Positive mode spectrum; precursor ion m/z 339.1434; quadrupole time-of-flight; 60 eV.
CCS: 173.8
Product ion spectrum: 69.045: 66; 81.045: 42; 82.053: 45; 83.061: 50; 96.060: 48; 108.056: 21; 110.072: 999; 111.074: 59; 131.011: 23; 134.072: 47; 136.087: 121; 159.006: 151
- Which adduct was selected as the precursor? [M+H]+
- Neutral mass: 338.1354
- Which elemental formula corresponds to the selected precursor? C16H18F3N4O+
- Determine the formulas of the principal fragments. 159.006 C7H2F3O+; 136.087 C7H10N3+; 134.072 C7H8N3+; 110.072 C5H8N3+; 83.061 C4H7N2+; 82.053 C4H6N2+; 81.045 C4H5N2+; 69.045 C3H5N2+
- Interpret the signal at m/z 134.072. C7H8N3+
- Assign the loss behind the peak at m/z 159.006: C9H16N4
- What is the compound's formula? C16H17F3N4O
- Determine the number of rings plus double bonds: 9
- Moieties: amide; aniline nitrogen; benzene ring; piperidine; imidazole; aryl fluoride
- Enter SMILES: Cn1ccnc1N1CCC(NC(=O)c2c(F)ccc(F)c2F)CC1
